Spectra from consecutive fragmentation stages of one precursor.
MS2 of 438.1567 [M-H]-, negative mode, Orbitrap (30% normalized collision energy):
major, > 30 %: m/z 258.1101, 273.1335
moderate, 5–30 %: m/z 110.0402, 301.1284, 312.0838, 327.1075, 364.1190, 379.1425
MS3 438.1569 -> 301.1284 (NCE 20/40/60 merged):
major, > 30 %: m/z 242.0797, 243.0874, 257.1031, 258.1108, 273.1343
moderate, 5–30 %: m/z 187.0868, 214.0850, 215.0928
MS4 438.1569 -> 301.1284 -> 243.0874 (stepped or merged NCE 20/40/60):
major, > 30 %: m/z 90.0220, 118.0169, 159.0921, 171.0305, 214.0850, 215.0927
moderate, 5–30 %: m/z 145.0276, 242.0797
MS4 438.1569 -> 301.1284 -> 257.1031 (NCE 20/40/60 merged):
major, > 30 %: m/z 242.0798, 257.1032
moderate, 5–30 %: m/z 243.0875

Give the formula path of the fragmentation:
C22H21FN5O4- -(C7H4FNO)-> C15H17N4O3- -(C3H6O)-> C12H11N4O2-
C22H21FN5O4- -(C7H4FNO)-> C15H17N4O3- -(C2H4O)-> C13H13N4O2-
{"formula": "C22H22FN5O4", "smiles": "CCCc1nc2c3cc(OC)c(OC)cc3n(CC(=O)Nc3ccc(F)cc3)c(=O)n2n1"}
